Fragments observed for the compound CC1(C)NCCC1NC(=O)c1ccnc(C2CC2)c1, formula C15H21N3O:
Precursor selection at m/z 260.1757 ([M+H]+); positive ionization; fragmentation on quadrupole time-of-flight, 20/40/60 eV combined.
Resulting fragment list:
65.039=58 <C5H5+> | 79.054=42 <C6H7+> | 81.070=53 <C6H9+> | 82.066=34 <C5H8N+> | 83.073=24 <C5H9N+> | 91.055=342 | 98.097=130 <C6H12N+> | 117.058=23 <C8H7N+> | 118.066=406 <C8H8N+> | 134.097=46 | 146.061=637 <C9H8NO+> | 163.087=116 <C9H11N2O+> | 203.155=69 <C13H19N2+> | 215.118=37 <C13H15N2O+> | 231.150=200 <C14H19N2O+> | 243.150=477 <C15H19N2O+> | 260.177=1000 <C15H22N3O+>
CCS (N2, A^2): 169.2
